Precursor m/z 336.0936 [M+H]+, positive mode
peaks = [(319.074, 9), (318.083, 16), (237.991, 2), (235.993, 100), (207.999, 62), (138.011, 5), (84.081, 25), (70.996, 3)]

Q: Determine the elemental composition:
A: C16H18ClN3OS
Q: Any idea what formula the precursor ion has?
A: C16H19ClN3OS+
Q: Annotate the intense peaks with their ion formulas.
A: 235.993 C11H7ClNOS+; 207.999 C10H7ClNS+; 84.081 C5H10N+
Q: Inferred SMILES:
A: NCC1CCCN1C(=O)Cc1csc(-c2ccccc2Cl)n1
Q: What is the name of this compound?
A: 1-[2-(aminomethyl)pyrrolidin-1-yl]-2-[2-(2-chlorophenyl)-1,3-thiazol-4-yl]ethan-1-one
Q: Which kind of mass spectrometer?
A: Bruker timsTOF Pro 2
Q: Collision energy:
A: 40 eV
Q: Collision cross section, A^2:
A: 172.2
